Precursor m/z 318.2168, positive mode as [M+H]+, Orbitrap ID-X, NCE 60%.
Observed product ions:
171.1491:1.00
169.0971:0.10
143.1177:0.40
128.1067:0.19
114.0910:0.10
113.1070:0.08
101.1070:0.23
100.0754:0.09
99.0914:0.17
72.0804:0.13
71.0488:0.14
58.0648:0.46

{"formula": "C18H27N3O2", "smiles": "Cc1ccc(NC(=O)N2CCCN(C3CCOC3)CC2)cc1C"}
